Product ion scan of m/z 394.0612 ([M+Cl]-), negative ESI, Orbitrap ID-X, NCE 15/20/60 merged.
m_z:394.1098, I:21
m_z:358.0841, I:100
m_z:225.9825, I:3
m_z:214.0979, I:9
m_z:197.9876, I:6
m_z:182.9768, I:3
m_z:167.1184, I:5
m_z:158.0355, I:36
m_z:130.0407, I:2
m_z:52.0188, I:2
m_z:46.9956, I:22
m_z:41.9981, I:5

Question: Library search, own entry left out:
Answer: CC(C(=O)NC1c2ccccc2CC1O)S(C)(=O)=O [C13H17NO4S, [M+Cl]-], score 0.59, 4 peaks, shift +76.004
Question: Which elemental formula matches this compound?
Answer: C15H16F3N3O2S
Question: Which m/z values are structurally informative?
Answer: 41.9981 = cyanate
Question: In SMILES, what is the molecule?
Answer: N(C(=O)C(C)(C)CSC)c1ccc(-c2noc(C(F)(F)F)n2)cc1
